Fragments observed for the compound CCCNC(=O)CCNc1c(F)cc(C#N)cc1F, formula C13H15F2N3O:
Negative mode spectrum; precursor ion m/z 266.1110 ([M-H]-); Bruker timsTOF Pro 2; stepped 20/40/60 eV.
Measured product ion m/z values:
TALL: 100.0772 [C5H10NO-] / 153.0272 [C7H3F2N2-] / 204.0944 [C11H11FN3-] / 226.0991 [C13H12N3O-] / 246.1053 [C13H13FN3O-]. MEDIUM: 113.0154 / 133.0213 [C7H2FN2-] / 160.0314 / 183.0441 [C10H5N3O-] / 202.0785 [C11H9FN3-] / 266.1111 [C13H14F2N3O-].
